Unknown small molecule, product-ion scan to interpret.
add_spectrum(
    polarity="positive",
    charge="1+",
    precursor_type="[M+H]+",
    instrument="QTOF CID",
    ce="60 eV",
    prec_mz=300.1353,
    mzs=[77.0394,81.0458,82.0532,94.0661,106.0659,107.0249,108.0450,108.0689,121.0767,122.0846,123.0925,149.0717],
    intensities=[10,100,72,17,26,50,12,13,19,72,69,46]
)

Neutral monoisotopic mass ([M+H]+): 300.1353 - 1.0073 = 299.1280 Da
We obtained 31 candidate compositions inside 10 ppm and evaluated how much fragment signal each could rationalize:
C13H18FN3O4 -0.4 ppm, 100%
C9H17N9OS +1.2 ppm, 100%
C16H17N3O3 +3.5 ppm, 100%
C11H18ClN7O +6.3 ppm, 100%
Tied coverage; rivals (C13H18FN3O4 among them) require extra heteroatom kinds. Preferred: C16H17N3O3, +3.5 ppm, RDBE 10.
Identify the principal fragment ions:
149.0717 C8H9N2O+, loss of C8H9NO2
123.0925 C7H11N2+, loss of C9H7NO3
122.0846 C7H10N2+, loss of C9H8NO3
107.0249 C5H3N2O+, loss of C11H15NO2
106.0659 C7H8N+, loss of C9H10N2O3
82.0532 C4H6N2+, loss of C12H12NO3
81.0458 C4H5N2+, loss of C12H13NO3
Assign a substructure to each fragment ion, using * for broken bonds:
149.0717 *C(=O)c1cnc2n1CCCC2
123.0925 *c1cnc2n1CCCC2
122.0846 *c1cnc2n1CCCC2
106.0659 *Cc1ccc(N*)cc1
These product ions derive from N(C(=O)c1cnc2n1CCCC2)c1ccc(CC(=O)O)cc1, molecular formula C16H17N3O3.
